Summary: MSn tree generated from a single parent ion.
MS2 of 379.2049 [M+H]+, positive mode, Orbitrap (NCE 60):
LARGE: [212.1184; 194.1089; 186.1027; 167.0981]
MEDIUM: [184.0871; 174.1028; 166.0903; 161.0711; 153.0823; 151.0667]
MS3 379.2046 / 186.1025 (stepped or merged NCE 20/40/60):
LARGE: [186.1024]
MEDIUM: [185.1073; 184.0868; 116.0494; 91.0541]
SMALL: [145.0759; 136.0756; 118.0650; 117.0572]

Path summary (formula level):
C21H24FN6+, minus C10H12FN3 gives C11H12N3+
formula	C21H23FN6
smiles	Cc1nc(C2CC2)nc(N2CCN(c3nc4c(cc3C#N)CCC4)CC2)c1F
